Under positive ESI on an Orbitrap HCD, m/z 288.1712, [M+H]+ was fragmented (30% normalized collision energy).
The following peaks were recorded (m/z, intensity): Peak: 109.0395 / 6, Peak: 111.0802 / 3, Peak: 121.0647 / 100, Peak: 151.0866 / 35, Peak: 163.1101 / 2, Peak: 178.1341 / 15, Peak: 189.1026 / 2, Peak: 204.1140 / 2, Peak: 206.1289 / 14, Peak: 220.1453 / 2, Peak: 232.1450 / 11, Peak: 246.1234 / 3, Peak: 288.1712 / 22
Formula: C16H21N3O2. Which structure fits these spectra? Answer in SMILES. COc1ccc(CNC(=O)c2cnn(C(C)C)c2C)cc1.
